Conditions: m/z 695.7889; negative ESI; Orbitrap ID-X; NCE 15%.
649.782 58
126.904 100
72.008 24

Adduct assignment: [M+HCOO]-. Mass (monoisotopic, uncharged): 650.7901. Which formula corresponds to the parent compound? C15H12I3NO4. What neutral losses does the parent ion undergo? CH2O2 (formic acid from the adduct) to 649.782. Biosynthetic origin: Amino acids and Peptides; Small peptides; Aminoacids. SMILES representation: NC(Cc1cc(I)c(Oc2ccc(O)c(I)c2)c(I)c1)C(=O)O. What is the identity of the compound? liothyronine. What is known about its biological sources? Homo sapiens.
